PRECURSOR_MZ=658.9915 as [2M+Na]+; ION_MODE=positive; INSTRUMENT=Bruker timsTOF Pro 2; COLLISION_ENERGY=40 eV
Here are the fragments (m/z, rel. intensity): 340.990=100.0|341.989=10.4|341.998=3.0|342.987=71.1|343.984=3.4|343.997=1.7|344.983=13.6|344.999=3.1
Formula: C12H12Cl2N2O2S
